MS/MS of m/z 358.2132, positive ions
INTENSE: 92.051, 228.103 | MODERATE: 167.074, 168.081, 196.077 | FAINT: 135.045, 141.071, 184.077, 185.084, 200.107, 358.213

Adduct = [M+H]+
Formula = C20H27N3O3
Groups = methoxy; secondary amine; tertiary amine; benzene ring; pyridine; morpholine
Smiles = O1CCN(C)CC1CNCc1ccc(OCc2ccncc2)c(OC)c1
Instrument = Bruker timsTOF Pro 2
Collision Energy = 20/40/60 eV combined
Ccs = 176.3
